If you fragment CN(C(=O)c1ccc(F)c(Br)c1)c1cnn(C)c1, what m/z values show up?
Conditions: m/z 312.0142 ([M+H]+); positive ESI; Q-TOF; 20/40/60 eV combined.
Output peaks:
200.9362;1.00(C7H3BrFO+)  172.9403;0.61(C6H3BrF+)  312.0147;0.57(C12H12BrFN3O+)  94.0219;0.27(C6H3F+)  110.0721;0.10  138.0668;0.05(C6H8N3O+)  95.0614;0.05  215.9651;0.02  74.0152;0.02
